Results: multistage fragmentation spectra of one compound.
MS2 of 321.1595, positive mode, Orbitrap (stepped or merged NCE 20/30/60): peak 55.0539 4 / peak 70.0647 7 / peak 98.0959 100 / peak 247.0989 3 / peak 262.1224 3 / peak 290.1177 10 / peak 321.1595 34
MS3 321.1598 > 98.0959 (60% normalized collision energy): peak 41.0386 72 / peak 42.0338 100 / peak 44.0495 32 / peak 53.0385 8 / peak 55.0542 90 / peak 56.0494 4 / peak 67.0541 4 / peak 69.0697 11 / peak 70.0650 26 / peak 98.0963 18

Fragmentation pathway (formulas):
C20H21N2O2+ -(C14H9NO2)-> C6H12N+
Q: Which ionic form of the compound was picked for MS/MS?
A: [M+H]+
Q: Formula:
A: C20H20N2O2
Q: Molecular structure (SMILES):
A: O=C(CN1CCCCC1)Nc1cccc2c1C(=O)c1ccccc1-2
